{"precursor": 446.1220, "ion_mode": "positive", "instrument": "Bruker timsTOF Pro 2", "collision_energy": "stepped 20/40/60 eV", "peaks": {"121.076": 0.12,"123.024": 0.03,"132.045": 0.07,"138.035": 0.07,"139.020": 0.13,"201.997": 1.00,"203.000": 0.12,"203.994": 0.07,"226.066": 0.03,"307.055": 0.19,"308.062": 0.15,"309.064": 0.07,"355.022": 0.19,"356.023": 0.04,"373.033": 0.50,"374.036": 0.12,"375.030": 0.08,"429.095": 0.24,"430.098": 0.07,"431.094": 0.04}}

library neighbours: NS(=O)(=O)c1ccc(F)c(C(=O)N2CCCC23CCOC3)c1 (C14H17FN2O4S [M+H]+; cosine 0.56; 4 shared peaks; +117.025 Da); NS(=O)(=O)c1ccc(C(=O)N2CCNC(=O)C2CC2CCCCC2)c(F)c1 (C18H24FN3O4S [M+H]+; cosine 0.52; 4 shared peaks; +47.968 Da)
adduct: [M+NH4]+
formula: C18H21FN2O5S2
smiles: CC(C)(C)S(=O)(=O)Cc1cccc(NC(=O)c2ccc(S(N)(=O)=O)c(F)c2)c1
